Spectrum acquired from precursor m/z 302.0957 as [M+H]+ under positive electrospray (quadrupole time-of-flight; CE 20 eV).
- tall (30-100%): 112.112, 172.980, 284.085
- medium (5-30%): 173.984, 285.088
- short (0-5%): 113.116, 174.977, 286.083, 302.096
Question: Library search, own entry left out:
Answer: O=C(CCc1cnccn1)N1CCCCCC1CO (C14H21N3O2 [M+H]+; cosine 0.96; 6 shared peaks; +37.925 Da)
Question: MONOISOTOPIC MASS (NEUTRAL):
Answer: 301.0881
Question: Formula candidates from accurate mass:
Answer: C14H17ClFNO3 (+1.1 ppm), C9H18Cl2FN5O (+3.9 ppm), C10H10F3N7O (-4.9 ppm), C7H14ClF2N7O2 (+6.2 ppm), C12H17Cl2N5 (+7.7 ppm); 44 CHNOPSFCl formulas within 10 ppm
Question: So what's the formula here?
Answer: C14H17ClFNO3
Question: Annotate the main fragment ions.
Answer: 284.085 C14H16ClFNO2+; 172.980 C7H3ClFO2+; 112.112 C7H14N+
Question: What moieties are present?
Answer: amide, phenol, alcohol, benzene ring, pyrrolidine, aryl fluoride, aryl chloride
Question: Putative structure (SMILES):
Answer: CC(C)(O)C1CCCN1C(=O)c1cc(F)c(O)c(Cl)c1
